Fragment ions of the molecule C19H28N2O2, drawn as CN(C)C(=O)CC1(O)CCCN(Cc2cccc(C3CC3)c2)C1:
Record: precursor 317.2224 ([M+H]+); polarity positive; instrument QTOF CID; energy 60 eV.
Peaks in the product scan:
{(77.040 4) | (89.040 2) | (91.055 100) | (94.066 3) | (95.074 2) | (96.082 5) | (103.055 8) | (105.071 4) | (115.055 55) | (116.063 73) | (127.055 5) | (128.063 13) | (129.071 25) | (131.086 68)}
